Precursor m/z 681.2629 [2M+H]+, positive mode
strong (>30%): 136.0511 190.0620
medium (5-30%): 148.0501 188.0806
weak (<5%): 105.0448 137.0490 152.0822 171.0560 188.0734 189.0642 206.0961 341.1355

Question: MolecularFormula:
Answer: C16H16N6O3
Question: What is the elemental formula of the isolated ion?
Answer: C32H33N12O6+
Question: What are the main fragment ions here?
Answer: 190.0620 C9H8N3O2+; 188.0806 C10H10N3O+; 148.0501 C7H6N3O+; 136.0511 C6H6N3O+
Question: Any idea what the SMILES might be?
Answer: NC(=O)Nc1ccc(NC(=O)CCn2nc3ccccn3c2=O)cc1
Question: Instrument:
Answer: Bruker timsTOF Pro 2
Question: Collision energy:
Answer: 60 eV
Question: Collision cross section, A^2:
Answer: 247.2
